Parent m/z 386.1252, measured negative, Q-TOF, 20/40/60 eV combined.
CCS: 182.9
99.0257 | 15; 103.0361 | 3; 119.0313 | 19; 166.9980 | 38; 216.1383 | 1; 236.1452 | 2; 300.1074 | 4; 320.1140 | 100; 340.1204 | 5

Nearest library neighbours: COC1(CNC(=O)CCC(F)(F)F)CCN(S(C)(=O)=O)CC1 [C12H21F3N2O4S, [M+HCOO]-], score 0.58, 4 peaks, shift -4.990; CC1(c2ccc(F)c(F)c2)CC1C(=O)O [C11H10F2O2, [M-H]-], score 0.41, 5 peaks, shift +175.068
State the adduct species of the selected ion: [M+HCOO]-
Possible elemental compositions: C14H22F3NO3S (-0.7 ppm), C13H20N5O4P (+5.0 ppm), C11H21ClF5N3O (-6.8 ppm); 59 CHNOPSFCl formulas within 10 ppm
Which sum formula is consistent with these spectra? C14H22F3NO3S
Which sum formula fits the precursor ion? C15H23F3NO5S-
MS2 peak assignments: 320.1140 C14H20F2NO3S-; 166.9980 C5H5F2O2S-; 119.0313 C5H5F2O-
Putative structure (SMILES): CC1(C)C(CNC(=O)C2CS(=O)(=O)CC2C(F)(F)F)C1(C)C
